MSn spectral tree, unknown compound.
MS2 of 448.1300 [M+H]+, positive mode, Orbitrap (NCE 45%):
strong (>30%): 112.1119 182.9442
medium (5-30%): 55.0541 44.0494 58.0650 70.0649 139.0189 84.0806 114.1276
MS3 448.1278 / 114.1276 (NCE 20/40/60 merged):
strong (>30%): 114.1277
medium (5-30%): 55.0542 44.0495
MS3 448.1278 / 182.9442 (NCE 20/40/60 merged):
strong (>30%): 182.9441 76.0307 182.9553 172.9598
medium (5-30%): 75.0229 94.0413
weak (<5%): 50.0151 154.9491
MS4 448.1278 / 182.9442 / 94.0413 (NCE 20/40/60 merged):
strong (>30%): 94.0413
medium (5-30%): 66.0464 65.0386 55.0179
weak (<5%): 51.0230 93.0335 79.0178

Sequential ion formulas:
C23H28BrFNO2+, minus C16H12BrFO2 gives C7H16N+
C23H28BrFNO2+, minus C16H24FNO gives C7H4BrO+
So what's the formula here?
C23H27BrFNO2
Q: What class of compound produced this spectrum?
Benzophenones
So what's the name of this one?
Ro 48-8071
Can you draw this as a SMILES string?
c1cc(C(=O)c2ccc(OCCCCCCN(C)CC=C)cc2F)ccc1Br
